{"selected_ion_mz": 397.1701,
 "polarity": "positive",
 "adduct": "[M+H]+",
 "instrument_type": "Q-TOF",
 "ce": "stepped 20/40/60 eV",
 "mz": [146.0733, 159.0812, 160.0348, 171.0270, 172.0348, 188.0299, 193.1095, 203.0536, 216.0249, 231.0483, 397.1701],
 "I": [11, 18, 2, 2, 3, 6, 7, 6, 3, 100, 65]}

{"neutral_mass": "396.1620", "precursor_ion": "C21H25N4O2S+", "fragments": "231.0483 C13H11O2S+; 203.0536 C12H11OS+; 193.1095 C9H13N4O+", "formula": "C21H24N4O2S", "rdbe": "12", "groups": "amide; methoxy; aniline nitrogen; benzene ring; piperazine; thiophene; imidazole", "smiles": "COc1ccc(-c2cc(C(=O)N3CCN(c4nccn4C)CC3)sc2C)cc1"}
